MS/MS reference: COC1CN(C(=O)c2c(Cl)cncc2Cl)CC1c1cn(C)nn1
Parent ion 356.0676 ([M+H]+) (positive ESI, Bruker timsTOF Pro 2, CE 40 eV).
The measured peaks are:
80.050 → 3; 82.065 → 3; 94.065 → 6; 107.061 → 19; 109.980 → 4; 111.068 → 3; 121.077 → 11; 122.084 → 11; 145.956 → 17; 173.951 → 100
CCS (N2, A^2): 173.8
